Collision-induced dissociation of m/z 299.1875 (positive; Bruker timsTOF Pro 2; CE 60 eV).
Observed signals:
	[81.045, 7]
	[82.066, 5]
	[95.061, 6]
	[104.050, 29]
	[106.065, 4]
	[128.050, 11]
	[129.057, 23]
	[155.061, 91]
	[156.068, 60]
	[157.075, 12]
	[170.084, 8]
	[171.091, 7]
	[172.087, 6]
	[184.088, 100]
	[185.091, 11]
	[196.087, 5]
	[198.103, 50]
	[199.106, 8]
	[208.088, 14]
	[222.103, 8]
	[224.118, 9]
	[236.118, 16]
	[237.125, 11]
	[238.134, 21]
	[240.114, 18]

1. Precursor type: [M+H]+
2. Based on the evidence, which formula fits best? C17H22N4O
3. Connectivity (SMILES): CN(C)CC1(O)CCN(c2ccnc(-c3ccccc3)n2)C1
